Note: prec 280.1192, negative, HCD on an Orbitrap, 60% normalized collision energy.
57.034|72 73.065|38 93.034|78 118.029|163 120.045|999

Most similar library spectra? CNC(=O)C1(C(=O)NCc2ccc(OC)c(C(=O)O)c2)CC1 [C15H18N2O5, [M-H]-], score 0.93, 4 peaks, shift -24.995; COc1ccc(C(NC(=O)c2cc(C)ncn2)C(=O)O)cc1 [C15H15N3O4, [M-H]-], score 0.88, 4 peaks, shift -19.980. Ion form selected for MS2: [M-H]-. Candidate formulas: C14H19NO5 (+0.5 ppm), C11H20FNO6 (-3.5 ppm), C9H20ClN5O3 (+3.6 ppm), C7H16F5N5O (-3.6 ppm), C8H20N5O4P (+4.2 ppm); 9 CHNOPSFCl formulas within 5 ppm. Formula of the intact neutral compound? C14H19NO5. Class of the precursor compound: Carboxylic acids and derivatives. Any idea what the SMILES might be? COc1ccccc1C(NC(=O)OC(C)(C)C)C(=O)O.
